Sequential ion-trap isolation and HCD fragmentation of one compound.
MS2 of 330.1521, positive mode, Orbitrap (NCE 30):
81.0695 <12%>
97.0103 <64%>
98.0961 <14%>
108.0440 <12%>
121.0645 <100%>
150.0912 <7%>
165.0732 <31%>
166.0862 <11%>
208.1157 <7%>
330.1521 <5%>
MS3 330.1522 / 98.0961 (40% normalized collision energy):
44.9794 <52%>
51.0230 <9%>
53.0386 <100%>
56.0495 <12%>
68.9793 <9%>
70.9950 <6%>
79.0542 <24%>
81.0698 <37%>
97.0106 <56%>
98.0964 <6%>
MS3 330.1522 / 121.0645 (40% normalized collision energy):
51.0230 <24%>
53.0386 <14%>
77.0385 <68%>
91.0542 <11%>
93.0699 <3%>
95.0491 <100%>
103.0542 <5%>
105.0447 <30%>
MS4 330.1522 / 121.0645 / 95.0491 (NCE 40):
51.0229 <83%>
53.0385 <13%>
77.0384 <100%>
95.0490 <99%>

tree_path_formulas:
C19H24NO2S+, minus C13H12O2S gives C6H12N+
C19H24NO2S+, minus C11H15NOS gives C8H9O+, minus C2H2 gives C6H7O+
{"adduct": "[M+H]+", "formula": "C19H23NO2S", "smiles": "CC(Oc1ccccc1)C(=O)NCC1(c2ccsc2)CCCC1"}
